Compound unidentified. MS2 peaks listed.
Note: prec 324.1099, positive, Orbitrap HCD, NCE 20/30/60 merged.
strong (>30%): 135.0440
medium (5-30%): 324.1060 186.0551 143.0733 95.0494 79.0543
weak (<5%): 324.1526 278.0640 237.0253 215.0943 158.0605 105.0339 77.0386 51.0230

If [M+H]+ is correct, the neutral compound is 324.1099 - 1.0073 = 323.1026 Da.
A 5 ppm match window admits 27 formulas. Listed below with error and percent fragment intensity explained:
C13H14FN5O4 -1.1 ppm, 95%
C16H13N5O3 +2.4 ppm, 95%
C14H18N3O4P -2.7 ppm, 95%
Parsimony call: C16H13N5O3 (+2.4 ppm, RDBE 13) beats C13H14FN5O4, which covers the fragments equally but needs more heteroatom kinds.
Interpretation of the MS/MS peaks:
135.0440 C8H7O2+, loss of C8H7N5O; methylenedioxybenzyl or methoxybenzoyl
105.0339 C7H5O+, loss of C9H9N5O2
95.0494 C6H7O+, loss of C10H7N5O2
79.0543 C6H7+, loss of C10H7N5O3
Answer: C16H13N5O3, O1COc2ccc(CNC(=O)c3ccc(-n4cccn4)nn3)cc21
